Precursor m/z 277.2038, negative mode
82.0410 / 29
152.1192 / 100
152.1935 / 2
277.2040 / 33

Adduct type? [M-H]-. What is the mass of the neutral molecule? 278.2107. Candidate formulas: C15H26N4O (+1.5 ppm), C14H31ClN2O (-5.1 ppm), C8H23FN10 (+7.0 ppm); 6 CHNOPSFCl formulas within 10 ppm. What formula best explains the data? C15H26N4O. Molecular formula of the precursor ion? C15H25N4O-. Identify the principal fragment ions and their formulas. 152.1192 C8H14N3-, 82.0410 C3H4N3-. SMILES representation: C1CCCC(NC(=O)Nc2ccnn2CCC(C)C)C1. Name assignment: 1-cyclohexyl-3-[1-(3-methylbutyl)-1H-pyrazol-5-yl]urea. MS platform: Bruker timsTOF Pro 2. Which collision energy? 20 eV. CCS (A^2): 176.1.
